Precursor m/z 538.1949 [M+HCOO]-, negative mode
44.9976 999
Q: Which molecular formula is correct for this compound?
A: C26H31N5OS2
Q: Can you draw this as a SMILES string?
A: CSc1ccc(CNC(=O)CSc2nccc(N3CCN(c4cc(C)ccc4C)CC3)n2)cc1
Q: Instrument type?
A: Orbitrap ID-X
Q: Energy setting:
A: NCE 60
